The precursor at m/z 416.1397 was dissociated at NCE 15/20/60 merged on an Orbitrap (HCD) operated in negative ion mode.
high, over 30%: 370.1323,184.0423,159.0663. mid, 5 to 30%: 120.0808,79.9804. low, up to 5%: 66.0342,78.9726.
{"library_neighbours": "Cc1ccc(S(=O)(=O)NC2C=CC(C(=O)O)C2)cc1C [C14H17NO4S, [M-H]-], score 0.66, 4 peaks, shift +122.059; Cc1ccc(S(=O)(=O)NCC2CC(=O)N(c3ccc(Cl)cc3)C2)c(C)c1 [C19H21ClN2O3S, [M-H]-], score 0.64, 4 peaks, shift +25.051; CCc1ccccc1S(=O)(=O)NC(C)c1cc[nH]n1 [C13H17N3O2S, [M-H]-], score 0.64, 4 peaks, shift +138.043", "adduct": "[M+HCOO]-", "formula": "C18H21N5O2S", "name": "N-(2-((6-(1H-pyrrol-1-yl)pyridazin-3-yl)amino)ethyl)-2,5-dimethylbenzenesulfonamide", "smiles": "c1cccn1-c1ccc(NCCNS(=O)(=O)c2cc(C)ccc2C)nn1"}
